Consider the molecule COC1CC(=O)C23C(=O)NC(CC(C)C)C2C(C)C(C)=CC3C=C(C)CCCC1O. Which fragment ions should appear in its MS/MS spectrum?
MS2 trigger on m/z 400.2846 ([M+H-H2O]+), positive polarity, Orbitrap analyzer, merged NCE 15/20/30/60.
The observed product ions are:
96.0443 999 C5H6NO+
166.0864 956
400.2854 920 C25H38NO3+
368.2586 876 C24H34NO2+
138.0913 817
350.2480 713 C24H32NO+
218.1177 705 C13H16NO2+
187.1483 498
298.1805 458 C19H24NO2+
211.1483 387
93.0698 268
107.0854 234 C8H11+
91.0541 221
105.0698 207
124.0392 206
131.0856 197
229.1590 188 C16H21O+
162.0552 184
95.0854 180
67.0540 165 C5H7+
